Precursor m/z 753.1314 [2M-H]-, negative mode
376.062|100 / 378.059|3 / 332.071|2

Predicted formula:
C15H20ClNO6S
MS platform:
Bruker timsTOF Pro 2
CE:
20 eV
CCS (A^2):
246.8
